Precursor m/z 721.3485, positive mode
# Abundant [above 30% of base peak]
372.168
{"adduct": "[2M+Na]+", "formula": "C21H23N3O2", "fragments": "372.168 C21H23N3NaO2+", "instrument": "Bruker timsTOF Pro 2", "collision_energy": "40 eV", "ccs": "261.8"}
